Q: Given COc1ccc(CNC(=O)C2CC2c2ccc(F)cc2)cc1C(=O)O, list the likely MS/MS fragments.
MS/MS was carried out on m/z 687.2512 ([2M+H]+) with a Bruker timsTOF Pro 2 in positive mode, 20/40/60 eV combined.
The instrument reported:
133.0287 (6) = C8H5O2+
135.0439 (7) = C8H7O2+
153.0556 (6)
163.0556 (16) = C10H8FO+
165.0551 (100) = C9H9O3+
192.0824 (4) = C11H11FNO+
326.1191 (77) = C19H17FNO3+
344.1294 (95) = C19H19FNO4+
Ion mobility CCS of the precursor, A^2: 246.2
